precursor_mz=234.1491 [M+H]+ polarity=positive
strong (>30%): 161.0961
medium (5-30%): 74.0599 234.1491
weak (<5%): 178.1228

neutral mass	233.1416
candidate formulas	C14H19NO2 (+1.0 ppm), C7H19N7S (-1.9 ppm), C11H20FNO3 (-3.9 ppm); 4 CHNOPSFCl formulas within 5 ppm
formula	C14H19NO2
smiles	CCC(=O)NC1CCc2cccc(OC)c2C1
name	8-M-PDOT
instrument	Orbitrap ID-X
collision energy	NCE 20%
